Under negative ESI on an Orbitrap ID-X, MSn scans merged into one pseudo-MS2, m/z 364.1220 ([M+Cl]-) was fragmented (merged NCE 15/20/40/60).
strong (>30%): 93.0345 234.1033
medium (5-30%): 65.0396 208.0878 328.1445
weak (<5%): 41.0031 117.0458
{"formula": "C21H19N3O", "smiles": "c1ccc(Nc2nc3ccccc3n2CCOc2ccccc2)cc1"}
